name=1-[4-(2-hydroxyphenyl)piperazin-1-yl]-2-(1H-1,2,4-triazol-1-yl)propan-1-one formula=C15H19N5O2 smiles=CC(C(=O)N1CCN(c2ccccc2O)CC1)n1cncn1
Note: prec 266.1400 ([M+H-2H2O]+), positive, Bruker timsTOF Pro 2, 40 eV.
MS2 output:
Low [≤ 5 %]	113.0835
Mid [5–30 %]	67.0558,77.0411,95.0493
High [> 30 %]	84.0804
CCS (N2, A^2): 156.5
